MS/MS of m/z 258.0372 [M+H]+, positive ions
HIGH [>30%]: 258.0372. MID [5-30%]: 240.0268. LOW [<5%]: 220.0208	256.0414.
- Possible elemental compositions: C11H6F3NO3 (-0.2 ppm), C7H12ClNO7 (-1.2 ppm), C6H12FN3O3S2 (-1.9 ppm), C9H11N3O2S2 (+2.5 ppm); 18 CHNOPSFCl formulas within 5 ppm
- Formula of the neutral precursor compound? C11H6F3NO3
- Identify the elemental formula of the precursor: C11H7F3NO3+
- Substructures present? carboxylic acid; benzene ring; pyridine; trifluoromethyl
- Best-matching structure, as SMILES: O=C(O)c1c[nH]c2c(C(F)(F)F)cccc2c1=O
- MS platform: Orbitrap ID-X
- Which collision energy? 20% (normalized)
